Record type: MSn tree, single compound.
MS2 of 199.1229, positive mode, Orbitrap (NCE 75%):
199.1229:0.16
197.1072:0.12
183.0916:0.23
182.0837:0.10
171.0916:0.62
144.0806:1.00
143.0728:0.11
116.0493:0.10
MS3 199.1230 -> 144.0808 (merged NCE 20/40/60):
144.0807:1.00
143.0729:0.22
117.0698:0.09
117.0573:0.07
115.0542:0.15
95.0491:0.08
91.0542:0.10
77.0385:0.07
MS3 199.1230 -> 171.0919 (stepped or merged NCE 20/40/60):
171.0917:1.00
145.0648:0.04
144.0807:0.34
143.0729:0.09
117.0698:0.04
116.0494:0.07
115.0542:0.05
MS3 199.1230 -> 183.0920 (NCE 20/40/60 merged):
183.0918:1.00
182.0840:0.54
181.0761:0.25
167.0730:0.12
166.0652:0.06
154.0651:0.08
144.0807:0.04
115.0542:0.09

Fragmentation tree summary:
C13H15N2+ -(C3H5N)-> C10H10N+
C13H15N2+ -(C2H4)-> C11H11N2+
C13H15N2+ -(CH4)-> C12H11N2+
Q: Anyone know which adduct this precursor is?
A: [M+H]+
Q: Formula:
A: C13H14N2
Q: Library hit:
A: Tacrine
Q: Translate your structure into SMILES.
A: Nc1c2c(nc3ccccc13)CCCC2
